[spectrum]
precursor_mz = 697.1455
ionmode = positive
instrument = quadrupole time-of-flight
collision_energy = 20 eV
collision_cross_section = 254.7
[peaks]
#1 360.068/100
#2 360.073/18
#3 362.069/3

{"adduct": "[2M+Na]+", "formula": "C16H16FNO4S", "precursor_ion": "C32H32F2N2NaO8S2+"}
